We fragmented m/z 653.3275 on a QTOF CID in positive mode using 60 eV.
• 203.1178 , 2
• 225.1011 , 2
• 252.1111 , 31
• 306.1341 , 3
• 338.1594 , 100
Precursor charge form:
[2M+Na]+
Provide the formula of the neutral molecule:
C16H21N5O2
What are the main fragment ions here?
338.1594 C16H21N5NaO2+
In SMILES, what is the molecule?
COCc1n[nH]c(C2CCCCN2C(=O)c2cccc(C)n2)n1
